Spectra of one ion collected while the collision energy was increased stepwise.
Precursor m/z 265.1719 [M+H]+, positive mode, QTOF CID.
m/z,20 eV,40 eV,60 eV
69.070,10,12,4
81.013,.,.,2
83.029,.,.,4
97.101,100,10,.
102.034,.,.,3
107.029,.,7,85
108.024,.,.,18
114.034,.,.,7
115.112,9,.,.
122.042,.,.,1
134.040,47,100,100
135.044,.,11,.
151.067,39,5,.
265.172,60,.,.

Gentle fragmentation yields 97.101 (C7H13+) as the main ion, while stronger fragmentation makes 134.040 (C8H5FN+) the main ion.
MolecularFormula:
C15H21FN2O
What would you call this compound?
2-fluoro-5-{[(1-hydroxy-4,4-dimethylpentan-3-yl)amino]methyl}benzonitrile
Please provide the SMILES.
CC(C)(C)C(CCO)NCc1ccc(F)c(C#N)c1
